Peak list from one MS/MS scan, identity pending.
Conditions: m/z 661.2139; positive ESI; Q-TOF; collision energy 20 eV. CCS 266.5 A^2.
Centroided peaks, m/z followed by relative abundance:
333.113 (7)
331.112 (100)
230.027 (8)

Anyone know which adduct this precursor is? [2M+H]+. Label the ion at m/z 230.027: C12H8NO2S+. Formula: C17H18N2O3S. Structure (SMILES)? O=C(Nc1ccc(C(=O)NC2CCOCC2)cc1)c1ccsc1.
